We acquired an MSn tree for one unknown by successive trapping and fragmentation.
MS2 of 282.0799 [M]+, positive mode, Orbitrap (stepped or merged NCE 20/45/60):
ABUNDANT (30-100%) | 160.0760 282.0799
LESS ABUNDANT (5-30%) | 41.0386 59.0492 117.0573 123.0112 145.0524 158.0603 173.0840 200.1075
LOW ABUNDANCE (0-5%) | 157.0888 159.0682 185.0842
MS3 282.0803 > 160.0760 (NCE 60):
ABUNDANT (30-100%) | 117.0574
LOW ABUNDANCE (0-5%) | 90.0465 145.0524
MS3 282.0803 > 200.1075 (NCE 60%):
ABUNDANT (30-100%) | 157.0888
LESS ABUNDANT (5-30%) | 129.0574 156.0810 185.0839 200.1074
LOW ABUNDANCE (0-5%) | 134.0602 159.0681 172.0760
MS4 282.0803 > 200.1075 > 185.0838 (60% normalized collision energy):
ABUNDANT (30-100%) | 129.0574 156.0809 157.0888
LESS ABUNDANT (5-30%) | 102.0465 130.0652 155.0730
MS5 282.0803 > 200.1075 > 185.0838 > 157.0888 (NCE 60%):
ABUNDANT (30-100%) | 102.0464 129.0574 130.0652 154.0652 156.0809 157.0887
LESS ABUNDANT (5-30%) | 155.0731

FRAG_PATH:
C13H16NO4S+ -(C3H6O3S)-> C10H10NO+
C13H16NO4S+ -(H2O3S)-> C13H14NO+ -(CH3)-> C12H11NO+ -(CO)-> C11H11N+
1. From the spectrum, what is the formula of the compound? C13H16NO4S+
2. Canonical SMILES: COc1ccc2c(ccc[n+]2CCCS(=O)(=O)O)c1
